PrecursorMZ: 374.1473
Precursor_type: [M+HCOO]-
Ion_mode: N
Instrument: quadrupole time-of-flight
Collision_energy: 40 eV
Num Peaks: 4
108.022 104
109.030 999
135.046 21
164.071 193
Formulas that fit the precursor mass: C16H19N5O3 (+0.9 ppm), C13H28FNO3S2 (-1.1 ppm), C10H25Cl2N7O (-2.0 ppm), C12H23F3N3O2P (+3.3 ppm), C13H29Cl2N3S (+9.6 ppm); 40 CHNOPSFCl formulas within 10 ppm
MolecularFormula: C16H19N5O3
Rings/DBs: 10
Enter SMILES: C(NC(=O)NCC1COc2ccccc2O1)c1nnc2n1CCC2
